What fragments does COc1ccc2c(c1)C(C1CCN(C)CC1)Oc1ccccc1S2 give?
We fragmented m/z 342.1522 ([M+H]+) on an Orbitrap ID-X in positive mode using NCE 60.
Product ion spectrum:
Mz: [96.0805,44.0493,70.0649,159.0806,42.0337,177.0372,94.0649,173.0964,144.0570,143.0855,98.0962,58.0649,158.0727,243.0479,68.0492,107.0490,79.0539,125.0055,164.0291,81.0571]
h: [1.00,0.79,0.19,0.17,0.07,0.06,0.06,0.05,0.05,0.05,0.04,0.04,0.04,0.04,0.04,0.04,0.03,0.03,0.03,0.03]
ann: ["C6H10N+","C2H6N+","C4H8N+","C11H11O+","C2H4N+","C10H9OS+","C6H8N+","C12H13O+","C10H8O+","C11H11+","C6H12N+","C3H8N+","C11H10O+","C14H11O2S+","C4H6N+","C7H7O+","C6H7+","C6H5OS+","C9H8OS+","C5H7N+"]
